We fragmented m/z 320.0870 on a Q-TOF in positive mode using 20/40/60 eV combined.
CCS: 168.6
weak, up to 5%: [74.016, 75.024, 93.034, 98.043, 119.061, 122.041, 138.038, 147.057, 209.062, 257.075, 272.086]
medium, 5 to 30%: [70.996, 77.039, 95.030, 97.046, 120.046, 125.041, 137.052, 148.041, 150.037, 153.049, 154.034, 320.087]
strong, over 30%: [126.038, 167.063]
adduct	[M+H]+
neutral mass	319.0791
precursor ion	C15H15FN3O2S+
fragments	125.041 C7H6FO+, 97.046 C6H6F+, 95.030 C6H4F+
formula	C15H14FN3O2S
rdbe	10
groups	benzene ring, thiazole, aryl fluoride
smiles	c1(Cc2csc(CC)n2)nc(COc2ccccc2F)no1
